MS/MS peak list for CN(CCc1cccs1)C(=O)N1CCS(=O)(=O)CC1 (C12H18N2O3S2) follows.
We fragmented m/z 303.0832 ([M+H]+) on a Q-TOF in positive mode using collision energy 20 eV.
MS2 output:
+++ [>30%]: 111.026 [C6H7S+] 168.048 [C8H10NOS+]. ++ [5-30%]: 162.023 [C5H8NO3S+] 205.065 [C7H13N2O3S+]. + [<5%]: 170.043 170.050 [C7H10N2OS+] 303.084 [C12H19N2O3S2+].
Ion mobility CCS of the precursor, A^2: 162.4
